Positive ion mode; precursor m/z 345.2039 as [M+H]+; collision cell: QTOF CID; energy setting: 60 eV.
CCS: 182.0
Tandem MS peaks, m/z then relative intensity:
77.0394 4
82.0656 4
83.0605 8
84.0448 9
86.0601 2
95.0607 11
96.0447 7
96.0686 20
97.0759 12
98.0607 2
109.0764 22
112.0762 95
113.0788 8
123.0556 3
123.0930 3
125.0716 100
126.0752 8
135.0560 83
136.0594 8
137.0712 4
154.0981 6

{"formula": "C17H24N6O2", "smiles": "C(NC(=O)c1n[nH]c2c1CCC2)C1OCCN(C)C1c1cncn1C"}
